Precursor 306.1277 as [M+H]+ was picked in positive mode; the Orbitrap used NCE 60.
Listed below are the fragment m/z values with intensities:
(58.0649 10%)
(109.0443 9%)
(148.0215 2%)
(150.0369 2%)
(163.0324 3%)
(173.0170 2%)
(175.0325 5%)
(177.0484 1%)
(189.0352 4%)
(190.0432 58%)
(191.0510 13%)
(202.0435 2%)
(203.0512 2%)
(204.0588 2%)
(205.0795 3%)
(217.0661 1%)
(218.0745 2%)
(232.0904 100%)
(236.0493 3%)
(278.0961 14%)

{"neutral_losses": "C2H4 (ethylene) to 278.0961", "formula": "C15H19N3O2S", "smiles": "CCCNc1ncnc2sc3c(c12)C(C(=O)OCC)CC3"}
